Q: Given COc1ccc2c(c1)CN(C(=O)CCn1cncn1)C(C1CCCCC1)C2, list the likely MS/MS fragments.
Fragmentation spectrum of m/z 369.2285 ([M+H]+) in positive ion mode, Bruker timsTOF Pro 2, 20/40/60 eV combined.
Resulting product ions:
strong (>30%): 147.081 300.196 369.229
medium (5-30%): 91.055 121.065 124.051 132.058 135.081 161.096 176.071 204.102 229.159
weak (<5%): 83.085 115.054 117.070 146.072
